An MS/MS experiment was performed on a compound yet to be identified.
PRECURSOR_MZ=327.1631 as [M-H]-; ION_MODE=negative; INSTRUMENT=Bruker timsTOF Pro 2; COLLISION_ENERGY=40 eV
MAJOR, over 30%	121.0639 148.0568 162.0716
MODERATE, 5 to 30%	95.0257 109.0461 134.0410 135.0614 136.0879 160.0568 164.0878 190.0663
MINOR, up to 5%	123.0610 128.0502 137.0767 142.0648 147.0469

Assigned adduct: [M-H]-. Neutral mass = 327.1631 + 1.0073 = 328.1704 Da.
40 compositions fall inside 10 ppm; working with C18H21FN4O (+1.3 ppm; RDBE 10).
Formulas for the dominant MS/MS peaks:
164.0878 C10H11FN-, loss of C8H9N3O
162.0716 C10H9FN-, loss of C8H11N3O
160.0568 C10H7FN-, loss of C8H13N3O
148.0568 C9H7FN-, loss of C9H13N3O
136.0879 C7H10N3-, loss of C11H10FNO
135.0614 C9H8F-, loss of C9H12N4O
134.0410 C8H5FN-, loss of C10H15N3O
123.0610 C8H8F-, loss of C10H12N4O
109.0461 C7H6F-, loss of C11H14N4O
Pieces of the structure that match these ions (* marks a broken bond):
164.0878 *N1CCc2cc(F)cc(C)c2C1
162.0716 *N1CCc2cc(F)cc(C)c2C1
148.0568 *c1cc(F)cc2c1CN(*)CC2
136.0879 *Nc1cn(C)nc1C1CC1
Which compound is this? N-(3-cyclopropyl-1-methyl-1H-pyrazol-4-yl)-6-fluoro-8-methyl-1,2,3,4-tetrahydroisoquinoline-2-carboxamide, C18H21FN4O, SMILES Cc1cc(F)cc2c1CN(C(=O)Nc1cn(C)nc1C1CC1)CC2.
